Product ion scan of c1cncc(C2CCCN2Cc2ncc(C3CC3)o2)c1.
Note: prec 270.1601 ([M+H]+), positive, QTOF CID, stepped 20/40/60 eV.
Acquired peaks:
mz,intensity
92.050,3
115.055,2
117.058,35
122.061,74
130.066,43
132.082,30
161.108,100
270.161,42
Ion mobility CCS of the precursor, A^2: 166.3
